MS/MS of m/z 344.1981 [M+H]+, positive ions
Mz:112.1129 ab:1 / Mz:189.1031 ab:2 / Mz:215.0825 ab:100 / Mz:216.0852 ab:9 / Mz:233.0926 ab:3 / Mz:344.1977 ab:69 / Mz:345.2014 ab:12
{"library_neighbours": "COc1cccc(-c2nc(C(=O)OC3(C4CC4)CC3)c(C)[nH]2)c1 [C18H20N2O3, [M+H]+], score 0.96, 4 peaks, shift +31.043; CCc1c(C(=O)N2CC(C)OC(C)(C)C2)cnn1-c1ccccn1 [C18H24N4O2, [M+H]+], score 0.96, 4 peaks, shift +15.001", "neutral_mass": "343.1896", "formula": "C19H25N3O3", "smiles": "COc1ccccc1-n1ncc(C(=O)NC(CO)C2CCCC2)c1C", "instrument": "Bruker timsTOF Pro 2", "collision_energy": "20 eV", "ccs": "189.3"}
